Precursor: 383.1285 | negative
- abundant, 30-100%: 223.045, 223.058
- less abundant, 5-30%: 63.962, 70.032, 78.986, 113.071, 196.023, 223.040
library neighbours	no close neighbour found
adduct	[M+HCOO]-
formula	C16H22N2O4S
rdbe	7
groups	amide, sulfone, benzene ring, pyrrolidine
smiles	C(CCc1ccccc1)S(=O)(=O)CC(=O)N1CCC(C(N)=O)C1
instrument	Bruker timsTOF Pro 2
collision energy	40 eV
ccs	188.3
